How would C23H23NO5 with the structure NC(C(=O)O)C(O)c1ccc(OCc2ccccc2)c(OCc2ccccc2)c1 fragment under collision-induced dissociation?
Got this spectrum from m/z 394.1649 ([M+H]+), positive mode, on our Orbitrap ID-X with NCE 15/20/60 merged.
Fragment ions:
Large, > 30 % | 91.0539,332.1641
Medium, 5–30 % | 122.0598,222.0917
Small, ≤ 5 % | 105.0332,135.0677,150.0548,166.0777,178.0778,181.1012,376.1543
